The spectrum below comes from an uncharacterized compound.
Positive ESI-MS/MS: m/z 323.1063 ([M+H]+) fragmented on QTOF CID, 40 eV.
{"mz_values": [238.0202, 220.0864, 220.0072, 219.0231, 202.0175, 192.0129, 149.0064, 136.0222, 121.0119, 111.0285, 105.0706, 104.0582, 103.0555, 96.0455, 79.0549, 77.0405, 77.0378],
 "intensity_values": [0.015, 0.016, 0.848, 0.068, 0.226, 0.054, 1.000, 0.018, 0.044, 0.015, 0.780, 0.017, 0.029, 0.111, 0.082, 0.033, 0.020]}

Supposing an [M+H]+ ion, M works out to 323.1063 - 1.0073 = 322.0990 Da.
formula_candidates=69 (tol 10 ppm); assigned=C15H18N2O4S; error=+0.9 ppm; rdbe=8
Proposed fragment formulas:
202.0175 C7H8NO4S+, loss of C8H11N
192.0129 C9H6NO2S+, loss of C6H13NO2
105.0706 C8H9+, loss of C7H10N2O4S
96.0455 C5H6NO+, loss of C10H13NO3S
79.0549 C6H7+, loss of C9H12N2O4S
Give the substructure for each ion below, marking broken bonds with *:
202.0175 *C(=O)CS(=O)(=O)Cc1cc(C)on1
105.0706 *C(C)c1ccccc1
96.0455 *Cc1cc(C)on1
79.0549 *c1ccccc1
Formula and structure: C15H18N2O4S; Cc1cc(CS(=O)(=O)CC(=O)NC(C)c2ccccc2)no1
